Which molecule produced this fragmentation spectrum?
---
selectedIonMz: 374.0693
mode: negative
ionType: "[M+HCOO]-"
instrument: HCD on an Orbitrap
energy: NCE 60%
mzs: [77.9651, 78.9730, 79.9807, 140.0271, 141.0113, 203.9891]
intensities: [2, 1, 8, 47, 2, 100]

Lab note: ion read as [M+HCOO]-, so M = 374.0693 - 44.9982 = 329.0711 Da.
40 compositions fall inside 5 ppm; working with C12H16ClN5O2S (-0.7 ppm; RDBE 7).
Given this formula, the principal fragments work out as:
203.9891 C7H7ClNO2S-, loss of C6H10N4O2
79.9807 H2NO2S-, loss of C13H15ClN4O2
Suggested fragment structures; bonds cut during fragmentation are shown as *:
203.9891 *NS(=O)(=O)c1ccc(Cl)c(C)c1
79.9807 *NS(*)(=O)=O
Our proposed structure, Cc1cc(S(=O)(=O)NCc2nc(N(C)C)n[nH]2)ccc1Cl, matches the formula C12H16ClN5O2S.
